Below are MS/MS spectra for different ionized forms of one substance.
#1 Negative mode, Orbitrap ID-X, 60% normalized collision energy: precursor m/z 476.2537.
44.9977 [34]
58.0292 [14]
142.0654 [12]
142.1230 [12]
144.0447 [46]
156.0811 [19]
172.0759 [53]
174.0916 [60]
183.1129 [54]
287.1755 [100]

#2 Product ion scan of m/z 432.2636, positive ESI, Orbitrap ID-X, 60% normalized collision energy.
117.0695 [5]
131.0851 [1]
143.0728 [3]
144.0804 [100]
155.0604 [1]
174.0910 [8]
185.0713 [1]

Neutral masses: 431.2555 from 476.2537 as [M+HCOO]-; 431.2563 from 432.2636 as [M+H]+.
1. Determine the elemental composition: C27H33N3O2
2. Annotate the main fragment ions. from the [M+HCOO]- precursor, 287.1755 C17H23N2O2-, 183.1129 C9H15N2O2-, 174.0916 C11H12NO-, 172.0759 C11H10NO-, 144.0447 C9H6NO-
3. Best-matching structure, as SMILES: CC(C)CCNC(=O)C1(C)CCc2ccccc2C(=O)N1CCc1c[nH]c2ccccc12
